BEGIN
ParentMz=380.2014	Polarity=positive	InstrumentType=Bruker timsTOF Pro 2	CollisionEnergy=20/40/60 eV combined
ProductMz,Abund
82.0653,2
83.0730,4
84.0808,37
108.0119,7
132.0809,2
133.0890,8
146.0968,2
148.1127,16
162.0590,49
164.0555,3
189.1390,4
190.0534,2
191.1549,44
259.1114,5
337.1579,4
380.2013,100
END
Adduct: [M+H]+
Formula: C19H29N3O3S
Smiles: Cc1cccc(N2CCN(C(=O)C3CCCN(S(C)(=O)=O)C3)CC2)c1C
